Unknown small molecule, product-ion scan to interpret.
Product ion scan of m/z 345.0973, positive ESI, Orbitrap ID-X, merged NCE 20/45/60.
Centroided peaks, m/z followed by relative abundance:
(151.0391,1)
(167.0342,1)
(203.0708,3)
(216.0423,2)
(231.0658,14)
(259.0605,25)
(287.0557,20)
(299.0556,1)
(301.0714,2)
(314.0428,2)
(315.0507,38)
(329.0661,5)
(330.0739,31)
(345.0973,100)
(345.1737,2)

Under [M+H]+, neutral M equals 345.0973 - 1.0073 = 344.0900 Da.
Within 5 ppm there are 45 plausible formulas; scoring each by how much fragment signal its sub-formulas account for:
C9H18F2N6O2S2 -0.1 ppm, 100%
C18H16O7 +1.2 ppm, 100%
C16H18F2O4S +1.9 ppm, 100%
C12H17N4O6P +4.2 ppm, 100%
Result: C18H16O7 (+1.2 ppm, RDBE 11). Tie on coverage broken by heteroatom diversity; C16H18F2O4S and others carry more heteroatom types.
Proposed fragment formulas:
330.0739 C17H14O7+, loss of a methyl radical (CH3)
329.0661 C17H13O7+, loss of CH4
315.0507 C16H11O7+, loss of C2H6
287.0557 C15H11O6+, loss of C3H6O
Here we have Pachypodol, C18H16O7, whose SMILES is O(C)c1c(-c2ccc(O)c(OC)c2)oc2cc(OC)cc(O)c2c1=O.
What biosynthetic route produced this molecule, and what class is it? Shikimates and Phenylpropanoids / Flavonoids
